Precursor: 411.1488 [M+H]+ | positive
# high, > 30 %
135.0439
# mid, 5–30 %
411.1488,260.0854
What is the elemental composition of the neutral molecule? C21H22N4O3S. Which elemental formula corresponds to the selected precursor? C21H23N4O3S+. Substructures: amide, ketone, methoxy, thioether, benzene ring. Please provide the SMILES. CCn1c(CNC(=O)c2ccc(OC)cc2)nnc1SCC(=O)c1ccccc1. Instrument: Orbitrap ID-X. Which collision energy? NCE 30%.
